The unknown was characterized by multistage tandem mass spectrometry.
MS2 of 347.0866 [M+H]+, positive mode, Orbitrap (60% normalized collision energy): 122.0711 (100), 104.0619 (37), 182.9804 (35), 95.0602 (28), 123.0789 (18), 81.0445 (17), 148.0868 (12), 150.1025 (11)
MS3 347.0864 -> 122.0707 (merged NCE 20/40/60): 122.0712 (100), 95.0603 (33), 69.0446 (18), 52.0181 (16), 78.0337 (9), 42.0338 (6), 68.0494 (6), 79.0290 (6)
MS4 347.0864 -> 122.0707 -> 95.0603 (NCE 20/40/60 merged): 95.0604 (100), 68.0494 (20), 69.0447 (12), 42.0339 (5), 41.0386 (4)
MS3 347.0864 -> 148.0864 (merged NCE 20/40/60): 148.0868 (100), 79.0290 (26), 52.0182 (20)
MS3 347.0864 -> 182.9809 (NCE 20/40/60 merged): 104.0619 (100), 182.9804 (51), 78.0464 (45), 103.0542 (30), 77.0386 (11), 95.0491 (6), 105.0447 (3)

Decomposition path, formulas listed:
C16H20BrN4+ -(C10H12BrN)-> C6H8N3+ -(CHN)-> C5H7N2+
C16H20BrN4+ -(C8H10BrN)-> C8H10N3+
C16H20BrN4+ -(C8H12N4)-> C8H8Br+
Question: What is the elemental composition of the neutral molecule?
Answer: C16H19BrN4
Question: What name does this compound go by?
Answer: 4-{4-[2-(4-bromophenyl)ethyl]piperazin-1-yl}pyrimidine
Question: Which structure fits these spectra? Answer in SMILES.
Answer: Brc1ccc(CCN2CCN(c3ccncn3)CC2)cc1
